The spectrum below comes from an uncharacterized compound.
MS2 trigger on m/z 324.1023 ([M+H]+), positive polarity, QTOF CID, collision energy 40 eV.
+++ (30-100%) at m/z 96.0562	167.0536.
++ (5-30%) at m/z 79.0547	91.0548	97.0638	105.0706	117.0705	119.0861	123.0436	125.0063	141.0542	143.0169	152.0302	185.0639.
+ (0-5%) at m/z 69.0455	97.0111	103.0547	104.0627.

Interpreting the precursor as [M+H]+ gives M = 324.1023 - 1.0073, i.e. 323.0950 Da.
65 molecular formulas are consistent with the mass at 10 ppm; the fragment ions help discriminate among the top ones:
C9H12F3N7O3 -1.1 ppm, 100%
C12H11F2N7O2 +2.5 ppm, 100%
C14H17N3O4S +3.2 ppm, 100%
In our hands C14H17N3O4S and C9H12F3N7O3 covered the product ions equally; we went with C14H17N3O4S (+3.2 ppm, RDBE 8).
Main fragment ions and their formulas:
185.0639 C9H13O2S+, loss of C5H5N3O2
167.0536 C9H11OS+, loss of C5H7N3O3
143.0169 C6H7O2S+, loss of C8H11N3O2
125.0063 C6H5OS+, loss of C8H13N3O3
119.0861 C9H11+, loss of C5H7N3O4S
96.0562 C4H6N3+, loss of C10H12O4S
91.0548 C7H7+, loss of C7H11N3O4S; benzyl/tropylium
Identity: 1-methyl-4-[3-(propan-2-yl)benzenesulfonamido]-1H-pyrazole-5-carboxylic acid, C14H17N3O4S, structure CC(C)c1cccc(S(=O)(=O)Nc2cnn(C)c2C(=O)O)c1.
